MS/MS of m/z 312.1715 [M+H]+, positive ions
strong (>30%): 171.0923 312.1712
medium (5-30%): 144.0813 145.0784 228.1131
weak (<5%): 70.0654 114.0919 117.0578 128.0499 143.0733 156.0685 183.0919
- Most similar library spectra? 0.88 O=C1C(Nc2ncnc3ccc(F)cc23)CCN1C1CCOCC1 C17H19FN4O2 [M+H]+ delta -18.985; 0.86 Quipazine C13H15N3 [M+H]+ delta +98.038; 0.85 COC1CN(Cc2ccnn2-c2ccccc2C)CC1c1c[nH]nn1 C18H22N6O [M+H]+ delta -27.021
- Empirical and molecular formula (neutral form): C18H21N3O2
- what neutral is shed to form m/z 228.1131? C5H8O
- Indicative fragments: 70.0654 = pyrrolinium (proline/pyrrolidine immonium)
- What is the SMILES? O=C1C(Nc2ccnc3ccccc23)CCN1C1CCOCC1
- Exam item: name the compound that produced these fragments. 1-(oxan-4-yl)-3-[(quinolin-4-yl)amino]pyrrolidin-2-one
- Which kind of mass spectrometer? Bruker timsTOF Pro 2
- CE: stepped 20/40/60 eV
- Collision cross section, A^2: 179.4
